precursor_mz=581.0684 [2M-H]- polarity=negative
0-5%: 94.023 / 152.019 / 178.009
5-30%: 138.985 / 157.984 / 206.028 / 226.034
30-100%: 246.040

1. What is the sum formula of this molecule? C11H11F2NO4S
2. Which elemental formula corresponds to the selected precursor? C22H21F4N2O8S2-
3. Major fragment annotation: 246.040 C10H10F2NO2S-, 226.034 C10H9FNO2S-, 206.028 C10H8NO2S-, 157.984 C6H3FO2S-, 138.985 C6H3O2S-
4. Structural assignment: O=C(O)c1ccc(S(=O)(=O)N2CCC(F)C2)cc1F
5. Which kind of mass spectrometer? Bruker timsTOF Pro 2
6. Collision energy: 60 eV
7. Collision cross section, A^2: 208.8
